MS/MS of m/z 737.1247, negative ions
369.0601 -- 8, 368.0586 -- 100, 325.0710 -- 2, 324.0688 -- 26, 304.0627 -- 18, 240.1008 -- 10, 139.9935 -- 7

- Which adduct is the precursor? [2M-H]-
- Neutral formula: C14H15F4NO4S
- Ion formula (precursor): C28H29F8N2O8S2-
- Which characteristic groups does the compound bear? carboxylic acid, sulfonamide, benzene ring, trifluoromethyl, aryl fluoride
- Annotated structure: c1cc(C(=O)O)cc(F)c1S(=O)(=O)NC1CCCCC1C(F)(F)F
- Which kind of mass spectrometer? Bruker timsTOF Pro 2
- CE: stepped 20/40/60 eV
- Collision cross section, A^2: 244.0
